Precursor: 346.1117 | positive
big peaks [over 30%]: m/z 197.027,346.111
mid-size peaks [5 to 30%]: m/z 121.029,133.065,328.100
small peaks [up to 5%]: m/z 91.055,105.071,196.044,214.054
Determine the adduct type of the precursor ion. [M+H]+. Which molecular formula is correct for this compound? C18H19NO4S. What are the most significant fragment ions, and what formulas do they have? 328.100 C18H18NO3S+, 214.054 C9H12NO3S+, 197.027 C9H9O3S+, 133.065 C9H9O+, 91.055 C7H7+. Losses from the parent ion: H2O (water) to 328.100. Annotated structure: CCS(=O)(=O)c1ccc(C(=O)NC2(c3ccccc3)COC2)cc1. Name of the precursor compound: 4-(ethanesulfonyl)-N-(3-phenyloxetan-3-yl)benzamide. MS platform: Bruker timsTOF Pro 2. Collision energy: 20 eV. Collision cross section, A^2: 186.4.
